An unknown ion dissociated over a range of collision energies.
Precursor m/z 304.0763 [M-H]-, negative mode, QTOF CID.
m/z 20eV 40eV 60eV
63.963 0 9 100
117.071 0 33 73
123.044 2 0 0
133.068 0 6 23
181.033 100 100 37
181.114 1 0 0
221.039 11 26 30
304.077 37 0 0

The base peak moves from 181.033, C9H9O2S-, at the lowest energy to 63.963, O2S-, at the highest.
Q: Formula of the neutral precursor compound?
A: C14H15N3O3S
Q: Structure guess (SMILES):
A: O=S(=O)(Nc1noc(C2CC2)n1)c1ccc2c(c1)CCC2
Q: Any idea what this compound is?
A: N-(5-cyclopropyl-1,2,4-oxadiazol-3-yl)-2,3-dihydro-1H-indene-5-sulfonamide
